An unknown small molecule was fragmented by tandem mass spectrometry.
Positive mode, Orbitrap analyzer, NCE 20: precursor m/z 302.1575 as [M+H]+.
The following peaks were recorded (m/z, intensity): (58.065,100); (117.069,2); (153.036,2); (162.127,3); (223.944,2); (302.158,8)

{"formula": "C18H23NOS", "groups": "methoxy; tertiary amine; thioether; benzene ring", "smiles": "COc1ccccc1SC(CCN(C)C)c1ccccc1", "name": "3-[(2-methoxyphenyl)sulfanyl]-N,N-dimethyl-3-phenyl-1-propanamine"}
